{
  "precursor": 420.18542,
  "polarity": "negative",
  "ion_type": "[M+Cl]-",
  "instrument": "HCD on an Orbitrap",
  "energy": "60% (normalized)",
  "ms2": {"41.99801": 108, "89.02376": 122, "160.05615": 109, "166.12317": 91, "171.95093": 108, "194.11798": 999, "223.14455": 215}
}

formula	C22H28FN3O2
groups	amide; lactam; benzene ring; indole; aryl fluoride
smiles	O=C(NC1CCCCCC1)C1CC(=O)N(CCc2c[nH]c3ccc(F)cc23)C1
